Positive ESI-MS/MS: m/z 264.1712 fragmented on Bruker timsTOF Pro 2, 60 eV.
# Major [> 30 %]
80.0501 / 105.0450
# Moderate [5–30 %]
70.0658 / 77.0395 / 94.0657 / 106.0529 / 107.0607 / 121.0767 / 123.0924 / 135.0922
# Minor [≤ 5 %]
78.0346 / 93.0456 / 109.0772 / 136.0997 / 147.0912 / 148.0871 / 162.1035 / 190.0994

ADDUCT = [M+H]+
FORMULA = C14H21N3O2
GROUPS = amide
SMILES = Cc1nc(C)c(C(=O)NC2COCC2(C)C)nc1C
